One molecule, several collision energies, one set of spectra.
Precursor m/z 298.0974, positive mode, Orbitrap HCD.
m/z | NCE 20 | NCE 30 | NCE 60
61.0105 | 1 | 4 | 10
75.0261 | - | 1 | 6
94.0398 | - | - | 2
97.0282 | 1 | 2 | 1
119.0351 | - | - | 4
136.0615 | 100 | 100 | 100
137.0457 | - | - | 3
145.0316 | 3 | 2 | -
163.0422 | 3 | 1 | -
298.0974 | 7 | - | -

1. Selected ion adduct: [M+H]+
2. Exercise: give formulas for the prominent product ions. 136.0615 C5H6N5+
3. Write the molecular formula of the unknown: C11H15N5O3S
4. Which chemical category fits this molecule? Nucleosides, nucleotides, and analogues > 5-deoxyribonucleosides > 5-deoxy-5-thionucleosides
5. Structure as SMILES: CSCC1OC(n2cnc3c(N)ncnc32)C(O)C1O
6. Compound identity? 2-(6-aminopurin-9-yl)-5-(methylsulfanylmethyl)oxolane-3,4-diol
7. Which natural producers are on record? Homo sapiens, Ephedra distachya, Arabidopsis thaliana
